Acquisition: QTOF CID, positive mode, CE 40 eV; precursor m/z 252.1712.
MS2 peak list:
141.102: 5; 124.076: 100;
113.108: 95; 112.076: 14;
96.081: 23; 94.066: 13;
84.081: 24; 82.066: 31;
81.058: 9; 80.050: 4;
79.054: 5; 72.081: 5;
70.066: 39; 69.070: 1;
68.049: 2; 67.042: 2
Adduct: [M+H]+
Neutral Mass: 251.1634
Precursor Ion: C13H22N3O2+
Fragments: 124.076 C7H10NO+, 113.108 C6H13N2+, 70.066 C4H8N+
Formula: C13H21N3O2
Rdbe: 5
Groups: lactam; tertiary amine
Smiles: CC(C)c1cnc(CN2CCCNC(=O)C2C)o1
